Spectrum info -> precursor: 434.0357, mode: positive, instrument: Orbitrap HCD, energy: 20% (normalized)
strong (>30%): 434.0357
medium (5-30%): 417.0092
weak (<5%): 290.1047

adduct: [M+H]+
formula: C18H16IN3O2
fragments: 417.0092 C18H14IN2O2+
smiles: COc1cccc(Nc2c(C(N)=O)cnc3c(C)cc(I)cc23)c1
